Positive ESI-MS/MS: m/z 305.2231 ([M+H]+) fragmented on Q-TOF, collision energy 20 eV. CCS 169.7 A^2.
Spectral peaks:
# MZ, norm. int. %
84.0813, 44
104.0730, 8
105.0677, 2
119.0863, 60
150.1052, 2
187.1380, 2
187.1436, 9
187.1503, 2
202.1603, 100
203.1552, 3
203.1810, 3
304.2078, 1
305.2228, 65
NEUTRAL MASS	304.2151
PRECURSOR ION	C18H29N2O2+
FORMULA	C18H28N2O2
RDBE	6
GROUPS	carboxylic acid; tertiary amine; benzene ring; piperidine
SMILES	CCN(CC(=O)O)C1CCN(C(C)c2cccc(C)c2)CC1
NAME	2-[ethyl({1-[1-(3-methylphenyl)ethyl]piperidin-4-yl})amino]acetic acid
